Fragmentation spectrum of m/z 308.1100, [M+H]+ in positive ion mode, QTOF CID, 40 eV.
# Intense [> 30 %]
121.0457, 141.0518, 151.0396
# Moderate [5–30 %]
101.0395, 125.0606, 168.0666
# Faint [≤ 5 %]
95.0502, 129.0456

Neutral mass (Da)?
307.1020
Write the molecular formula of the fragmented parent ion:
C16H16F2NO3+
Determine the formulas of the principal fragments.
168.0666 C8H10NO3+, 151.0396 C8H7O3+, 141.0518 C8H7F2+
Calculated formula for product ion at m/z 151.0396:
C8H7O3+
Name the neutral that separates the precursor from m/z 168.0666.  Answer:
C8H6F2
From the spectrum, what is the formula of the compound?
C16H15F2NO3
What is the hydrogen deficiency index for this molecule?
9
Groups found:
amide, phenol, methoxy, benzene ring, aryl fluoride
What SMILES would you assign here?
COc1ccc(C(=O)NC(C)c2ccc(F)cc2F)c(O)c1
